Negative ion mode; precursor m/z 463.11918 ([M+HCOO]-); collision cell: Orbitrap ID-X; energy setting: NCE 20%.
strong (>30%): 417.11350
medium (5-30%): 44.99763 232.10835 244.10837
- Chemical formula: C20H20ClFN4O3
- Elemental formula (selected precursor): C21H21ClFN4O5-
- Characteristic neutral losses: CH2O2 (formic acid from the adduct) to 417.11350
- Identify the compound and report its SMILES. CNC(=O)CNC(=O)c1cccc(NC2CCN(c3ccc(Cl)c(F)c3)C2=O)c1
